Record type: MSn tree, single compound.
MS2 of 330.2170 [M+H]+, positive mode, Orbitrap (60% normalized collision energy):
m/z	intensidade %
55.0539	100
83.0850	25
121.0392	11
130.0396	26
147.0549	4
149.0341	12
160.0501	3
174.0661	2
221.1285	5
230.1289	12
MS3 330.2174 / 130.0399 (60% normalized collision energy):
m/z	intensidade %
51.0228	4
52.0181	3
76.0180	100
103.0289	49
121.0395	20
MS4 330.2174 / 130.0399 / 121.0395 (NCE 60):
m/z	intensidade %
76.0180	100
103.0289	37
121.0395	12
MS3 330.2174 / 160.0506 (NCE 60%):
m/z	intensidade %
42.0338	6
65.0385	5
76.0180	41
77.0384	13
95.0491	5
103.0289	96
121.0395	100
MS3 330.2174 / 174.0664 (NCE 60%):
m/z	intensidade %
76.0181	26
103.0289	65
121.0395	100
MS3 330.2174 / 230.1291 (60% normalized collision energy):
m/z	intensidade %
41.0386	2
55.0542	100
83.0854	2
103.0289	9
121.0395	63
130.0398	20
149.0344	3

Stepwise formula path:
C19H28N3O2+, minus C12H24O2 gives C7H4N3+
C19H28N3O2+, minus C11H22O gives C8H6N3O+
C19H28N3O2+, minus C10H20O gives C9H8N3O+
C19H28N3O2+, minus C6H12O gives C13H16N3O+
FORMULA	C19H27N3O2
SMILES	C1OC(c2cccc(C3=NC(CC(C)C)CO3)n2)=NC1CC(C)C
